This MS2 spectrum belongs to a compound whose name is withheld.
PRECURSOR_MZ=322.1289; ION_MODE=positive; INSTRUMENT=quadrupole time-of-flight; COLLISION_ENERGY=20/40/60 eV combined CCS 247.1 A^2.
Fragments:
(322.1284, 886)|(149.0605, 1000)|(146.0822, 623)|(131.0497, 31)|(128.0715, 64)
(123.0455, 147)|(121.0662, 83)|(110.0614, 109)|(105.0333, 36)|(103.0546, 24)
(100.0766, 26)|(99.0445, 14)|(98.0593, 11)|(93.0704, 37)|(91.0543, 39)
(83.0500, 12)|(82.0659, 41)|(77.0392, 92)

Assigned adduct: [M+H]+. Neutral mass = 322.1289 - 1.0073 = 321.1216 Da.
Filtering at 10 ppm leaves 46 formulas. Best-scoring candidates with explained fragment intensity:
C9H19N7O4S -0.9 ppm, 99%
C16H19NO6 +1.2 ppm, 100%
C17H15N5O2 -3.0 ppm, 100%
C14H16FN5O3 -6.5 ppm, 100%
C15H20N3O3P -8.1 ppm, 100%
No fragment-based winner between C16H19NO6 and C17H15N5O2; C16H19NO6 is assigned (+1.2 ppm, RDBE 8).
Main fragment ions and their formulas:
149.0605 C9H9O2+, loss of C7H11NO4
146.0822 C6H12NO3+, loss of C10H8O3
128.0715 C6H10NO2+, loss of C10H10O4
123.0455 C7H7O2+, loss of C9H13NO4
121.0662 C8H9O+, loss of C8H11NO5
110.0614 C6H8NO+, loss of C10H12O5
91.0543 C7H7+, loss of C9H13NO6; benzyl/tropylium
82.0659 C5H8N+, loss of C11H12O6
77.0392 C6H5+, loss of C10H15NO6; phenyl
Substructure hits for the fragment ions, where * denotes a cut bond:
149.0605 *Cc1ccc2c(c1)OCCO2
146.0822 *N1CCC(O)(C(=O)O)CC1
The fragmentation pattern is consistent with O=C(Cc1ccc2c(c1)OCCO2)N1CCC(O)(C(=O)O)CC1, formula C16H19NO6.
